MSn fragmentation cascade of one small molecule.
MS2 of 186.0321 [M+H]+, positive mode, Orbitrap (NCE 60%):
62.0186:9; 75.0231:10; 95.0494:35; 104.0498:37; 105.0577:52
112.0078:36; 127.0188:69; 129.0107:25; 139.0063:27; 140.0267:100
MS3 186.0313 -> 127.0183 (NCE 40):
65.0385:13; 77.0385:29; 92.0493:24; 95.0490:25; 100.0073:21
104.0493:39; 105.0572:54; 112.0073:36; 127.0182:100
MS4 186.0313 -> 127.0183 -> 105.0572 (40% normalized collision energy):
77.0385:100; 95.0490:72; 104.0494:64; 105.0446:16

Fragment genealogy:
C8H9ClNO2+ -(C2H3O2)-> C6H6ClN+
Determine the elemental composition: C8H8ClNO2. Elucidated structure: O=C(O)CNc1ccc(Cl)cc1.
